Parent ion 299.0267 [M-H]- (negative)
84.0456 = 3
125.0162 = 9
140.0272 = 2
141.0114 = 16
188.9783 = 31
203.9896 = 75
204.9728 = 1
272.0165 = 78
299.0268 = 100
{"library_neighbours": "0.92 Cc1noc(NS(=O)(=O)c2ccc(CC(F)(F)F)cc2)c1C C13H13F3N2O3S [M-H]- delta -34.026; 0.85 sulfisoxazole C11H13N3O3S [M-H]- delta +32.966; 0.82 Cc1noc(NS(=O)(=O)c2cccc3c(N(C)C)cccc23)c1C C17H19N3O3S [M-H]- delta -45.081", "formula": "C12H13ClN2O3S", "smiles": "Cc1ccc(S(=O)(=O)Nc2onc(C)c2C)cc1Cl", "instrument": "Bruker timsTOF Pro 2", "collision_energy": "20/40/60 eV combined", "ccs": "166.8"}
